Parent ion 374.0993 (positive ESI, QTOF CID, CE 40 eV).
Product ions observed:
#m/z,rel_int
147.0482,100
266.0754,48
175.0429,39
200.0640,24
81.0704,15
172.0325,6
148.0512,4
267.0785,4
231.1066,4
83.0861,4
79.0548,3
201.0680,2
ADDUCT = [M+H]+
FORMULA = C17H21ClFNO3S
SMILES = c1(Cl)cc(F)c(C)c2c1N(C(=O)CC1CCCS(=O)(=O)C1)CCC2
NAME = 3-[2-(8-chloro-6-fluoro-5-methyl-1,2,3,4-tetrahydroquinolin-1-yl)-2-oxoethyl]-1lambda6-thiane-1,1-dione
